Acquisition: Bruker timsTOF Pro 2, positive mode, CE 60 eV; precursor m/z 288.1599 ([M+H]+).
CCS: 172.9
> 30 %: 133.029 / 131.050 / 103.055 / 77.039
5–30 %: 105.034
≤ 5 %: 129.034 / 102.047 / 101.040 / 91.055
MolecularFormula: C17H21NO3. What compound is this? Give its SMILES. C(C(=O)NC1CCCCCC1)C1OC(=O)c2ccccc21.
